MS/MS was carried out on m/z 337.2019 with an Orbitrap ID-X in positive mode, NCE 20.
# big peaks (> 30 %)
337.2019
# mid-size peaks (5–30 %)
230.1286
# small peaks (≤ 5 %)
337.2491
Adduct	[M+H]+
Neutral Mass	336.1950
Formula	C20H24N4O
Precursor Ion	C20H25N4O+
Fragments	230.1286 C13H16N3O+
Smiles	Cc1cccc(NC(=O)C2CCN(c3ccc(C4CC4)nn3)CC2)c1
